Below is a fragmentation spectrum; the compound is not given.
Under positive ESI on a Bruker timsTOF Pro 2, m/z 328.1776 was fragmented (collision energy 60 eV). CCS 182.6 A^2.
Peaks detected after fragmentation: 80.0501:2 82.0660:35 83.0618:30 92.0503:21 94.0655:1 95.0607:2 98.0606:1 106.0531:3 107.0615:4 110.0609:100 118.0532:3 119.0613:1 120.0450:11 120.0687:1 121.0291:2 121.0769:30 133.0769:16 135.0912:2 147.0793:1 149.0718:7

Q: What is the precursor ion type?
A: [M+H]+
Q: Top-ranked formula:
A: C17H21N5O2
Q: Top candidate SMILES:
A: Cc1ccc(C(=O)NCC2CC(=O)N(C)C2c2nccn2C)cn1
